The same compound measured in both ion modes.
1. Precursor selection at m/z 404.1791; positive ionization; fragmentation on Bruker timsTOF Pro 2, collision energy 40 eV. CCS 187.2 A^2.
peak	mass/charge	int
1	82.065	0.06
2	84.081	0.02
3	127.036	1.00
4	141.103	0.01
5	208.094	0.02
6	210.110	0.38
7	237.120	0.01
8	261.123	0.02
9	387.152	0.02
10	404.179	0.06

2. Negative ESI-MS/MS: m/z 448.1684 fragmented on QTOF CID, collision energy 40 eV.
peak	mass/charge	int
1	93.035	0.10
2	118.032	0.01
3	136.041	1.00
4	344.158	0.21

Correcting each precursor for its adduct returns 403.1718 from 404.1791 as [M+H]+; 403.1702 from 448.1684 as [M+HCOO]-.
Formula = C21H23F2N3O3
Fragments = from the [M+HCOO]- precursor, 344.158 C19H20F2N3O-; 136.041 C7H6NO2-; 93.035 C6H5O-
Smiles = NC(=O)c1ccc(OCC(=O)NC2CCN(Cc3ccc(F)c(F)c3)CC2)cc1
